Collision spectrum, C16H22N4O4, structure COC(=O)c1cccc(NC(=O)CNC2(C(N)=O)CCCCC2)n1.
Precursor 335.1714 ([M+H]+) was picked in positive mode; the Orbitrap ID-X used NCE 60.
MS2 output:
# major
93.044	98.096	110.096	111.055	138.091	139.050	153.066	193.061
